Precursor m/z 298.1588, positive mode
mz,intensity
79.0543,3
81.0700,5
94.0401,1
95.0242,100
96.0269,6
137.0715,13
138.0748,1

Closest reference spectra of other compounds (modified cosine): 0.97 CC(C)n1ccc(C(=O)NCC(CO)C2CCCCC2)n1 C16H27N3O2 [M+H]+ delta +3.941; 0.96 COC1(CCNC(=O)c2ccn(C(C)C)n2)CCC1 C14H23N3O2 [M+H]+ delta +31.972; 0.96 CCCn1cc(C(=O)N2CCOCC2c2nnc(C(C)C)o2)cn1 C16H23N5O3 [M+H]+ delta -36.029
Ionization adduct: [M+H]+
Neutral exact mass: 297.1511
Formula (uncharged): C14H23N3O2S
Annotate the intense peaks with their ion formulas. 137.0715 C7H9N2O+, 95.0242 C4H3N2O+, 81.0700 C6H9+, 79.0543 C6H7+
SMILES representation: CC(C)n1ccc(C(=O)NC2CCCC(S(C)=O)C2)n1
MS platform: Bruker timsTOF Pro 2
Energy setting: 60 eV
CCS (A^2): 169.6
